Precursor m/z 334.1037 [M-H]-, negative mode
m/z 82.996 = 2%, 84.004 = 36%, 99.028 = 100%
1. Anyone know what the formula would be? C16H18FN3O2S
2. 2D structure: CC(C)c1ncsc1C(=O)NCCNC(=O)c1ccc(F)cc1
3. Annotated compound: 4-fluoro-N-(2-{[4-(propan-2-yl)-1,3-thiazol-5-yl]formamido}ethyl)benzamide
4. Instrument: Bruker timsTOF Pro 2
5. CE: 60 eV
6. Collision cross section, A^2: 178.4
